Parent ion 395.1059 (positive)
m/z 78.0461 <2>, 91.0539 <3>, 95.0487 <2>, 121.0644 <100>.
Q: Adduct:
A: [M+H]+
Q: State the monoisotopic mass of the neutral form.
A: 394.0987
Q: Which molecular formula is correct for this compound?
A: C21H18N2O4S
Q: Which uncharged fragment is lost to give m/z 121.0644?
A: C13H10N2O3S
Q: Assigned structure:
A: COc1ccc(CN(C2=NS(=O)(=O)c3ccccc32)c2ccc(O)cc2)cc1
Q: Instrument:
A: Orbitrap ID-X
Q: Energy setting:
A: NCE 60
